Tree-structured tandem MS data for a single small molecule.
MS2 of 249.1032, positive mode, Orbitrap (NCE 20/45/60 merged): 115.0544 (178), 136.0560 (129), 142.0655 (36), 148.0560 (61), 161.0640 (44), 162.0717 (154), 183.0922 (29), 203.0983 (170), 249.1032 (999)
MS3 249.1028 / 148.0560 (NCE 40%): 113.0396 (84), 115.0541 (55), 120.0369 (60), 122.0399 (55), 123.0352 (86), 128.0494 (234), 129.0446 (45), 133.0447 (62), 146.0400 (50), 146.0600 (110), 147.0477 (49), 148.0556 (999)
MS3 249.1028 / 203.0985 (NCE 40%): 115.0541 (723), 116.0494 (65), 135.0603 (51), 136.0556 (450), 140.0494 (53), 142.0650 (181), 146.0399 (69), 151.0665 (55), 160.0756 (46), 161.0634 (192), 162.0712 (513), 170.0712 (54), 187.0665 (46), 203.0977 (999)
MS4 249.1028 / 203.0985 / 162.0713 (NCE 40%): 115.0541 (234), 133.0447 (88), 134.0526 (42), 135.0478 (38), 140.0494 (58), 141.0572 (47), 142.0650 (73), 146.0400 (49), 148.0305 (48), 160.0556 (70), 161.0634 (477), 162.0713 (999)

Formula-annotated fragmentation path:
C13H14FN2O2+, minus CH2O2 gives C12H12FN2+, minus C2H3N gives C10H9FN+
How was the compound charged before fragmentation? [M+H]+
What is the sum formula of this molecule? C13H13FN2O2
Tentative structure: Cc1nn(-c2ccccc2F)c(C)c1CC(=O)O
